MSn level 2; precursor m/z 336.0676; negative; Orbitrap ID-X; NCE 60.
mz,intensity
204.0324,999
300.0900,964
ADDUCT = [M+Cl]-
NEUTRAL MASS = 301.0982
FORMULA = C16H16ClN3O
FRAGMENTS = 300.0900 C16H15ClN3O-; 204.0324 C10H7ClN3-
NEUTRAL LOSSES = ClH (hydrogen chloride) to 300.0900
SMILES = O=C(Nc1cnc(-c2cccc(Cl)c2)nc1)C1CCCC1
